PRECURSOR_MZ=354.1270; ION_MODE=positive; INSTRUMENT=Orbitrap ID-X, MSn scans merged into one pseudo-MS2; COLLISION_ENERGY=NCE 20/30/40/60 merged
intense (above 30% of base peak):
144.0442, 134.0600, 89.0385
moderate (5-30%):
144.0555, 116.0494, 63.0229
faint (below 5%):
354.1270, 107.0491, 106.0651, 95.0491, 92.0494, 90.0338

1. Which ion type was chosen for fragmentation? [M+H]+
2. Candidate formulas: C19H19N3O2S (-0.2 ppm), C14H22F2NO5P (-1.8 ppm), C16H17F2N3O4 (+2.9 ppm), C10H19F4N3O6 (-3.6 ppm), C17H24NO3PS (-4.9 ppm); 41 CHNOPSFCl formulas within 5 ppm
3. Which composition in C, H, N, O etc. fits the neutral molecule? C19H19N3O2S
4. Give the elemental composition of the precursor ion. C19H20N3O2S+
5. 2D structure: O=C(Cc1ccsc1)NC1CCN(C(=O)c2ccc3cc[nH]c3c2)C1
